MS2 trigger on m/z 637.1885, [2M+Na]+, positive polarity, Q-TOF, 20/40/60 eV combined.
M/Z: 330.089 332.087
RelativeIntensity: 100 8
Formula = C14H17N3O3S
Rdbe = 8
